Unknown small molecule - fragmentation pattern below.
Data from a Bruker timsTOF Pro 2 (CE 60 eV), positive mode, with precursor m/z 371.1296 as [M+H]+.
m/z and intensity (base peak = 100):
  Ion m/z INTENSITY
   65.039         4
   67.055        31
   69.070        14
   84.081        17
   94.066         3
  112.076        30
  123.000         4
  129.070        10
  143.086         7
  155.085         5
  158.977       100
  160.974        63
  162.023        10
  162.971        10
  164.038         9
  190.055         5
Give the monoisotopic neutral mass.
370.1215
Proposed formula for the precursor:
C18H25Cl2N2O2+
Propose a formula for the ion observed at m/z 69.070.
C5H9+
The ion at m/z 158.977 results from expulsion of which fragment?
C11H20N2O2
Which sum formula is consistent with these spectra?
C18H24Cl2N2O2
Substance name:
3-amino-N-{[4-(2,4-dichlorophenyl)oxan-4-yl]methyl}cyclopentane-1-carboxamide
Can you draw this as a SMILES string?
NC1CCC(C(=O)NCC2(c3ccc(Cl)cc3Cl)CCOCC2)C1
